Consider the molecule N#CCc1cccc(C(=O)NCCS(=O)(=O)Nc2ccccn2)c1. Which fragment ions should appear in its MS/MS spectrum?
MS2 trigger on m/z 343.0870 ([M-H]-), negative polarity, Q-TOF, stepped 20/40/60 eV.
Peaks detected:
mz,intensity
93.0464,100
343.0874,86
157.0078,9
171.0237,5
91.0308,3
76.9707,3
183.0224,2
CCS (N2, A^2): 176.8
